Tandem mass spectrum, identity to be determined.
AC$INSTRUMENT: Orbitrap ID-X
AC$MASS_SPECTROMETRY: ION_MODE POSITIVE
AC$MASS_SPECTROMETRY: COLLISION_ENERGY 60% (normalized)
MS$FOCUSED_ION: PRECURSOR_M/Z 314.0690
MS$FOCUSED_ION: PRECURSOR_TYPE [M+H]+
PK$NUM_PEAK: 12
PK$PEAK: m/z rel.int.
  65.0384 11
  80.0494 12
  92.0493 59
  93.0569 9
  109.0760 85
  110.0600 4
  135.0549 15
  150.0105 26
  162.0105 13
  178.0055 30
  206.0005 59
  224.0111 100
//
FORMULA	C16H12ClN3O2
SMILES	O=C(NCc1cccnc1)c1c[nH]c2ccc(Cl)cc2c1=O
